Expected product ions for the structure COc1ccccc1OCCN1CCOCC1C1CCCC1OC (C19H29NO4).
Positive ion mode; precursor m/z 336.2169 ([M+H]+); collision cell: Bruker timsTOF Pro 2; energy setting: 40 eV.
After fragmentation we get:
# STRONG (30-100%)
112.077 [C6H10NO+],236.129 [C13H18NO3+]
# MEDIUM (5-30%)
85.053 [C4H7NO+],93.071 [C7H9+],123.045 [C7H7O2+],151.076 [C9H11O2+],194.119 [C11H16NO2+],304.192 [C18H26NO3+]
